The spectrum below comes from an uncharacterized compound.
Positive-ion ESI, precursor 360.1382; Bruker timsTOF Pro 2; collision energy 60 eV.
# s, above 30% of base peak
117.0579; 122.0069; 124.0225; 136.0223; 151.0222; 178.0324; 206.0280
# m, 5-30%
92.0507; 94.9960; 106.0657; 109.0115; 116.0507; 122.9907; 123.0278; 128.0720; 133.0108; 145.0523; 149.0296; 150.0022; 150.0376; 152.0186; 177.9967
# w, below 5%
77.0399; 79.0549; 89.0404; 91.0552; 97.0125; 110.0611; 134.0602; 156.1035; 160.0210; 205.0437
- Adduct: [M+H]+
- Monoisotopic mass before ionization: 359.1304
- Molecular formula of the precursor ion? C18H22N3O3S+
- Suggest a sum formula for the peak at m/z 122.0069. C6H4NS+
- Mass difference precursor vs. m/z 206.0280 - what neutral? C8H14N2O
- Molecular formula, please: C18H21N3O3S
- Unsaturation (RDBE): 10
- What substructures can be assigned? amide, lactam, thioether, benzene ring
- Translate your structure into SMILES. O=C1CCSc2ccc(C(=O)N3CC(NC(=O)C4CCC4)C3)cc2N1
